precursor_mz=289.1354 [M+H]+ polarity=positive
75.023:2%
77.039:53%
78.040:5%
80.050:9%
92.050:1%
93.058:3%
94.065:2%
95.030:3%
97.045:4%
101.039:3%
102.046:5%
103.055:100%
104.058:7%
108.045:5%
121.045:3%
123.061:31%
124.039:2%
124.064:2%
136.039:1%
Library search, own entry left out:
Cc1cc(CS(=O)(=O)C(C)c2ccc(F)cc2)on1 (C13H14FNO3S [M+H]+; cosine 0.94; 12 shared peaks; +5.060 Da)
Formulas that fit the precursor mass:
C11H20F4N2S (-0.7 ppm), C16H17FN2O2 (+2.5 ppm), C14H22FO3P (-3.2 ppm), C13H21ClF4 (+4.6 ppm), C11H18ClFN6 (+5.5 ppm); 25 CHNOPSFCl formulas within 10 ppm
Which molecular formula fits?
C16H17FN2O2
Major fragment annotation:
123.061 C8H8F+, 103.055 C8H7+, 102.046 C8H6+, 80.050 C5H6N+, 77.039 C6H5+
Structure, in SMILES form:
CN(CCc1ccc(F)cc1)Cc1ncccc1C(=O)O
Instrument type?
Bruker timsTOF Pro 2
Collision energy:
60 eV
Collision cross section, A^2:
160.7
